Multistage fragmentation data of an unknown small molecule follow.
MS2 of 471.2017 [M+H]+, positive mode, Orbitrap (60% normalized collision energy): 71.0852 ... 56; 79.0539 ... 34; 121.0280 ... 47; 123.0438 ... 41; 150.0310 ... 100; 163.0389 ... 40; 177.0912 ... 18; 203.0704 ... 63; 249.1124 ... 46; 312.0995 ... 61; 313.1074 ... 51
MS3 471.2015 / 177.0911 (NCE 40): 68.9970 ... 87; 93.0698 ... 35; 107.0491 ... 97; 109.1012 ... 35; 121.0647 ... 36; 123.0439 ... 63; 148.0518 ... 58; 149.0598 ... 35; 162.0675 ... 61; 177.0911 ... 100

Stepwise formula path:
C26H31O8+, minus C15H18O6 gives C11H13O2+
1. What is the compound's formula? C26H30O8
2. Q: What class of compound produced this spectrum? Phenylpropanoids and polyketides > Depsides and depsidones
3. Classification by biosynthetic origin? Polyketides > Aromatic polyketides
4. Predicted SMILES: CCCCCC(=O)Cc1cc(O)cc2c1C(=O)Oc1cc(O)c(C(=O)O)c(CCCCC)c1O2
5. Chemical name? Physodic acid
6. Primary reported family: Parmeliaceae
